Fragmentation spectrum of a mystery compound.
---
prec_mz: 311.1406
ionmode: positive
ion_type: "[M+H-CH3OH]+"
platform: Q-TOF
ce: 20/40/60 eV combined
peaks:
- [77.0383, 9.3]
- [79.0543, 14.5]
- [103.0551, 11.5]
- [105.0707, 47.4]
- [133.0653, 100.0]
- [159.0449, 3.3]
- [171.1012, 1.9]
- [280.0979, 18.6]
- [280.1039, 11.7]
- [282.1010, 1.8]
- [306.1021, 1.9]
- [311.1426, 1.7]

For [M+H-CH3OH]+ the neutral molecule weighs 311.1406 + 31.0189 = 342.1595.
Even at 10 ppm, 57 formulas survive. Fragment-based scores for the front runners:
C16H23FN2O5 +1.3 ppm, 94%
C12H22N8O2S +2.6 ppm, 95%
C19H22N2O4 +4.6 ppm, 94%
C14H23ClN6O2 +7.1 ppm, 94%
Candidate C19H22N2O4 preferred (+4.6 ppm, RDBE 10); candidates such as C12H22N8O2S achieve the same coverage only with more heteroatom kinds.
Fragment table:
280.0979 C17H14NO3+, loss of CH5N
133.0653 C9H9O+, loss of C9H10N2O2
105.0707 C8H9+, loss of C10H10N2O3
103.0551 C8H7+, loss of C10H12N2O3
79.0543 C6H7+, loss of C12H12N2O3
Fragment-to-structure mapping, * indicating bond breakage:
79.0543 *c1ccc(*)cc1
It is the C19H22N2O4 compound drawn as COc1ccc(C(NC(=O)C(C)NC(=O)c2ccoc2)C2CC2)cc1.
